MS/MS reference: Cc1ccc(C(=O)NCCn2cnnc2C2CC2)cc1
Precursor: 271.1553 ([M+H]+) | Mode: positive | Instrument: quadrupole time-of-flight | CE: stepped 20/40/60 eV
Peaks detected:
162.092 (1.00)
119.050 (0.48)
91.055 (0.31)
CCS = 165.5
